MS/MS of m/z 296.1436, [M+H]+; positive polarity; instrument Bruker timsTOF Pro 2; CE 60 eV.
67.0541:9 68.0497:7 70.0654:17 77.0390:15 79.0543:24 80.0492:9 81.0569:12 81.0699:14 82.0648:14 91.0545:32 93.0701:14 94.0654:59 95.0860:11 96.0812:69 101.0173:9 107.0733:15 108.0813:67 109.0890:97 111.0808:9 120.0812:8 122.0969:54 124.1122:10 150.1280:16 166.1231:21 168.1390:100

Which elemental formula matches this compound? C14H21N3O2S
What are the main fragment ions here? 168.1390 C10H18NO+, 109.0890 C7H11N+, 96.0812 C6H10N+
Best-matching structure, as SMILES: O1CCCC1C1CCN(CC(=O)Nc2nccs2)CC1
